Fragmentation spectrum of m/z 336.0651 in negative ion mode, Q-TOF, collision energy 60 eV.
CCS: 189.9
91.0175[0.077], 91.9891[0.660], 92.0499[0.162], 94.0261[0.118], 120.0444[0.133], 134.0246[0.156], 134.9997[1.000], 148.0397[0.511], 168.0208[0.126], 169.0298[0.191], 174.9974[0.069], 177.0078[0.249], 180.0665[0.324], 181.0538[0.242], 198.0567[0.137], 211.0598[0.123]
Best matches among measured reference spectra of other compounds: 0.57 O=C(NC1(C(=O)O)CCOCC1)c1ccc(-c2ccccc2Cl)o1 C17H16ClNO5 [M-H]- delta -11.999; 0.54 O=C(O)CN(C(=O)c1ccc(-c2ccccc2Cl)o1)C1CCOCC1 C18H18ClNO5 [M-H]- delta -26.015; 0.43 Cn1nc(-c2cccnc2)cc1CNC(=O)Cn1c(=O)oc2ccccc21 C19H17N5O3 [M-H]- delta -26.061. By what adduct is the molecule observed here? [M-H]-. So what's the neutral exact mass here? 337.0717. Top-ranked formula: C16H16ClNO5. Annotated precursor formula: C16H15ClNO5-. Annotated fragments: 198.0567 C12H8NO2-; 180.0665 C9H10NO3-; 169.0298 C11H5O2-; 148.0397 C8H6NO2-; 134.0246 C7H4NO2-. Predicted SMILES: c1(C(=O)N(CCOC)CC(=O)O)ccc(-c2ccccc2Cl)o1. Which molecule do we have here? 2-{1-[5-(2-chlorophenyl)furan-2-yl]-N-(2-methoxyethyl)formamido}acetic acid.
